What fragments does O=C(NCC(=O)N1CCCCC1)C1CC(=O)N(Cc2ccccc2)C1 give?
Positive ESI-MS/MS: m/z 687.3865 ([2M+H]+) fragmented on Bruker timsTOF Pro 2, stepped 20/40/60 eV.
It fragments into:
above 30% of base peak: 344.198
5-30%: 86.097 91.055 120.083 225.125 259.109
CCS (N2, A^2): 261.3
